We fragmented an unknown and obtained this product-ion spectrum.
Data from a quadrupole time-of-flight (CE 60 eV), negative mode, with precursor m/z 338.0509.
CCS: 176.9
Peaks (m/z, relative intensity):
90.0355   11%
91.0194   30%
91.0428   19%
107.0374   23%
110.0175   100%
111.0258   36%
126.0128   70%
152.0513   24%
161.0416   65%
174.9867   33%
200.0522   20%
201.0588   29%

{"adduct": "[M-H]-", "formula": "C15H14FNO5S", "rdbe": "9", "groups": "carboxylic acid, aniline nitrogen, sulfonamide, benzene ring, aryl fluoride", "name": "4-(3-ethoxy-4-fluorobenzenesulfonamido)benzoic acid", "smiles": "CCOc1cc(S(=O)(=O)Nc2ccc(C(=O)O)cc2)ccc1F"}
